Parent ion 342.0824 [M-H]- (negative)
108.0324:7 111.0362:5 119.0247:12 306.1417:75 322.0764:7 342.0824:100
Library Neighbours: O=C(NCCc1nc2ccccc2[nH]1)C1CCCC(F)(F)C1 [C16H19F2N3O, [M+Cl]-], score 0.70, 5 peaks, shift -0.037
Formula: C16H14FN5OS
Precursor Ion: C16H13FN5OS-
Instrument: Orbitrap ID-X
Collision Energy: NCE 20%
